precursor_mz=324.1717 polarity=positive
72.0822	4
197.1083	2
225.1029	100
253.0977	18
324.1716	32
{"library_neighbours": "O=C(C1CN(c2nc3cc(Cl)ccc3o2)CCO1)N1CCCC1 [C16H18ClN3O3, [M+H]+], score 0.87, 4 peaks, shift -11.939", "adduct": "[M+H]+", "neutral_mass": "323.1634", "candidate_formulas": "C9H22FN9OS (-2.4 ppm), C19H21N3O2 (+3.2 ppm), C16H25ClF3N (+5.1 ppm), C14H27FNO4P (-5.4 ppm), C15H27ClFNO3 (-6.0 ppm); 27 CHNOPSFCl formulas within 10 ppm", "formula": "C19H21N3O2", "neutral_losses": "C4H9N (pyrrolidine) to 253.0977", "smiles": "O=C(NC(Cc1ccccc1)C(=O)N1CCCC1)c1ccncc1", "instrument": "Bruker timsTOF Pro 2", "collision_energy": "20 eV", "ccs": "186.7"}
